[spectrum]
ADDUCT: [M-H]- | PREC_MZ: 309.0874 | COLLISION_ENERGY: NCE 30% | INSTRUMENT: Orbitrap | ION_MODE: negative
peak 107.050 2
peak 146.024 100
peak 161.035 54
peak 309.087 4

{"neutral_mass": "310.0954", "formula": "C17H14N2O4", "fragments": "161.035 C8H5N2O2-, 146.024 C8H4NO2-", "groups": "amide, imide, benzene ring", "smiles": "Cc1ccccc1OCC(=O)NN1C(=O)c2ccccc2C1=O"}
